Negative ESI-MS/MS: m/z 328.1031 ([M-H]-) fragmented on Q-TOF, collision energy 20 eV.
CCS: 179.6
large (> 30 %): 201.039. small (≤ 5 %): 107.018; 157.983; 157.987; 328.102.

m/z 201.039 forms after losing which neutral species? C6H9NO2
Based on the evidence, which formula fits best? C15H20FNO4S
Notes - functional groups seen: amide; sulfone; benzene ring; aryl fluoride
SMILES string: CC(C)S(=O)(=O)c1ccc(F)c(C(=O)NC2CCCOC2)c1
What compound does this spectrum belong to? 2-fluoro-N-(oxan-3-yl)-5-(propane-2-sulfonyl)benzamide
